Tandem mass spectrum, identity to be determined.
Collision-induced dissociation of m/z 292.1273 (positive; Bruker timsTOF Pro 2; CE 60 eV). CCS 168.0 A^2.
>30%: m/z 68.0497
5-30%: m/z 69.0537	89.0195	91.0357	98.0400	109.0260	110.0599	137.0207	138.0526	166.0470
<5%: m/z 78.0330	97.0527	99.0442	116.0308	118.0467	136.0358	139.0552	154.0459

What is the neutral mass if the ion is [M+H]+? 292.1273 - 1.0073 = 291.1200 Da.
Mass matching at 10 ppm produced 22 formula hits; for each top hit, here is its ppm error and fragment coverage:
C12H16F3N3O2 +1.9 ppm, 97%
C10H13N9O2 +2.8 ppm, 82%
C10H21N5OS2 +4.4 ppm, 86%
C12H19F2N3OS -5.7 ppm, 89%
C15H15F2N3O +5.9 ppm, 86%
Note: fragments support C12H16F3N3O2 best. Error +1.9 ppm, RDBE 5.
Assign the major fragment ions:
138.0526 C5H7F3N+, loss of C7H10N2O2
137.0207 C5H4F3O+, loss of C7H13N3O
110.0599 C6H8NO+, loss of C6H9F3N2O
109.0260 C4H4F3+, loss of C8H13N3O2
98.0400 C5H5FN+, loss of C7H12F2N2O2
89.0195 C4H3F2+, loss of C8H14FN3O2
68.0497 C4H6N+, loss of C8H11F3N2O2
Pretty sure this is n1oc(C)c(CNC(=O)C2CNCC2C(F)(F)F)c1C - formula checks out as C12H16F3N3O2.
